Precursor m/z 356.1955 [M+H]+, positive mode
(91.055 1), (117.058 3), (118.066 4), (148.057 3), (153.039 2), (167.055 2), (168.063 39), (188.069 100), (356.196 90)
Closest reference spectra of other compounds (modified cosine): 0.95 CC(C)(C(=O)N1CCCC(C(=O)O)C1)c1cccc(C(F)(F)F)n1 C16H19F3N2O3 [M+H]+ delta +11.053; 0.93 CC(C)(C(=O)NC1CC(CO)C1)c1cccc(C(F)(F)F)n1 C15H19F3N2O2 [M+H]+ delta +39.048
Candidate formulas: C13H30FN5OS2 (+1.8 ppm), C18H24F3N3O (+3.0 ppm), C12H27ClFN7O2 (-4.7 ppm), C13H25N9OS (-5.8 ppm), C17H32ClF2NS (-8.4 ppm); 41 CHNOPSFCl formulas within 10 ppm
What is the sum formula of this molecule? C18H24F3N3O
Can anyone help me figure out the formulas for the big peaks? 188.069 C9H9F3N+
The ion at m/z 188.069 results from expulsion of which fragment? C9H16N2O
RDBE: 7
Structural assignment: C1CN(C(=O)C(C)(C)c2cccc(C(F)(F)F)n2)CCC2CNCC12
Which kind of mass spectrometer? Bruker timsTOF Pro 2
Energy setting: stepped 20/40/60 eV
CCS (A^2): 172.5
